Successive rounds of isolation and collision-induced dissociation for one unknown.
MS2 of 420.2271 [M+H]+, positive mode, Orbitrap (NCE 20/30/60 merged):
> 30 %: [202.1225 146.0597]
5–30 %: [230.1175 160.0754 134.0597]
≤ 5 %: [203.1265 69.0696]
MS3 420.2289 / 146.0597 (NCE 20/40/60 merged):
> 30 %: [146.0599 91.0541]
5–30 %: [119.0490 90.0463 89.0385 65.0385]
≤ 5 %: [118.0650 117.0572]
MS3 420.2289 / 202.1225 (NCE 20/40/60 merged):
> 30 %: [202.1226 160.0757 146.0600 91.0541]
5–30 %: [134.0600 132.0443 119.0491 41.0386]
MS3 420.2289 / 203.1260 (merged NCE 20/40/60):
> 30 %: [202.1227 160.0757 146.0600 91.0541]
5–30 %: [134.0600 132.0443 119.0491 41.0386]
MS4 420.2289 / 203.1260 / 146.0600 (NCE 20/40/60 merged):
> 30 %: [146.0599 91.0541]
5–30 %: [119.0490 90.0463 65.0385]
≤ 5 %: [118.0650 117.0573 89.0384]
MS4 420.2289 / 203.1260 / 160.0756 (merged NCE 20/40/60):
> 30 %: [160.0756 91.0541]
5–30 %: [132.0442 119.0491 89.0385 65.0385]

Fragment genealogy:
C25H30N3O3+, minus C16H22N2O2 gives C9H8NO+
C25H30N3O3+, minus C12H14N2O2 gives C13H16NO+
Question: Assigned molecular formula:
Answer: C25H29N3O3
Question: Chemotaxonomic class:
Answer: Organic acids and derivatives > Carboxylic acids and derivatives
Question: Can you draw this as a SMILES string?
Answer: COc1ccc2[nH]cc(CCNC(=O)C(CC(C)C)N3Cc4ccccc4C3=O)c2c1
Question: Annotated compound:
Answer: EiM08-27871
